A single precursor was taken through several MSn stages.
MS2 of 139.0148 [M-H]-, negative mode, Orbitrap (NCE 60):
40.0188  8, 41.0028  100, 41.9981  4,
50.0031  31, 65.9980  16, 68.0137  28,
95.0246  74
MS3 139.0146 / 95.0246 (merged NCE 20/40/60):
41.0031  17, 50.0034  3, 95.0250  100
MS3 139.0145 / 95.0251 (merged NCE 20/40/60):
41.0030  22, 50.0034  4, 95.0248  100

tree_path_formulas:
C5H3N2O3-, minus CO2 gives C4H3N2O-
C5H3N2O3-, minus CO2 gives C4H3N2O-
- So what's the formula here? C5H4N2O3
- Structure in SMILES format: O=C(O)c1c[nH]ncc1=O
